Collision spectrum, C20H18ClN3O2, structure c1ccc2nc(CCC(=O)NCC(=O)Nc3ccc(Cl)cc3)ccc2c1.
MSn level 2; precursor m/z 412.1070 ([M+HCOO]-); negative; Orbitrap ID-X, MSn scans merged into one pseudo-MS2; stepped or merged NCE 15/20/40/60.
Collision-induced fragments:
84.009 [25]
126.011 [572]
142.066 [109]
183.033 [953]
239.082 [70]
366.101 [1000]
